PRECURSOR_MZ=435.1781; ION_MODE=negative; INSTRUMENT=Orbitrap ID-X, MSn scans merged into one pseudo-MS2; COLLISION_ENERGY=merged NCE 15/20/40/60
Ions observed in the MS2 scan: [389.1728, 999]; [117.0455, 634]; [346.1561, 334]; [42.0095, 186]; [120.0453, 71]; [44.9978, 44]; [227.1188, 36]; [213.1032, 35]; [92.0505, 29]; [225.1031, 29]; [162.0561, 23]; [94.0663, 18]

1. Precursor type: [M+HCOO]-
2. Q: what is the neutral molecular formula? C21H22N6O2
3. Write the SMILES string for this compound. O=C(NCc1nnnn1-c1ccccc1)C1CCCCN1C(=O)c1ccccc1
4. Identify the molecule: 1-benzoyl-N-[(1-phenyl-1H-1,2,3,4-tetrazol-5-yl)methyl]piperidine-2-carboxamide
